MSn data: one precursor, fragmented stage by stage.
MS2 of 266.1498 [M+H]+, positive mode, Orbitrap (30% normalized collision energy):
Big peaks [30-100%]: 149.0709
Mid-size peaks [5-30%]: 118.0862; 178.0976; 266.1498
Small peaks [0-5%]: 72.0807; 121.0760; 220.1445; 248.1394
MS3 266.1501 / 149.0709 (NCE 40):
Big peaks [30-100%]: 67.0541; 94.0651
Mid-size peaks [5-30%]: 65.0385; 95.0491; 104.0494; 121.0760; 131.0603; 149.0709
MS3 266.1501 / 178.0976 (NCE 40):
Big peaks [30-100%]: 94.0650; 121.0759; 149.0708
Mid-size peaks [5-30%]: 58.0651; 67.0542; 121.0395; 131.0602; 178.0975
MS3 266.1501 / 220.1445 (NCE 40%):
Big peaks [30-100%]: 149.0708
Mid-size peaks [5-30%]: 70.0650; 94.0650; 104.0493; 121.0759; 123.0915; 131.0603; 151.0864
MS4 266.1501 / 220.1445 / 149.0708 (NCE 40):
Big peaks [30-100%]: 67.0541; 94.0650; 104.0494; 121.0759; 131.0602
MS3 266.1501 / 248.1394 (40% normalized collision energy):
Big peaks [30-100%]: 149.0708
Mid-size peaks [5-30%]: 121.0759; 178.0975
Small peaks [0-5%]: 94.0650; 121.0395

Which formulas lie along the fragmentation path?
C13H20N3O3+, minus C5H11NO2 gives C8H9N2O+
C13H20N3O3+, minus C4H8O2 gives C9H12N3O+
C13H20N3O3+, minus CH2O2 gives C12H18N3O+, minus C4H9N gives C8H9N2O+
C13H20N3O3+, minus H2O gives C13H18N3O2+
FORMULA	C13H19N3O3
SMILES	CC(C)c1ncncc1C(=O)NCC(C)(C)C(=O)O
